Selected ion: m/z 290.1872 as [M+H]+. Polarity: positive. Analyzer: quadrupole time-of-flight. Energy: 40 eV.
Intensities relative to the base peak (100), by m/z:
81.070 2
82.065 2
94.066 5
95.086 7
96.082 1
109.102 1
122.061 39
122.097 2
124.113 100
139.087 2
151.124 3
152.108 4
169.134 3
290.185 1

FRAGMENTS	152.108 C9H14NO+, 124.113 C8H14N+, 122.061 C7H8NO+, 95.086 C7H11+, 94.066 C6H8N+
FORMULA	C16H23N3O2
SMILES	Cc1c[nH]c(=O)c(CNC(=O)C23CCCCC2NCC3)c1
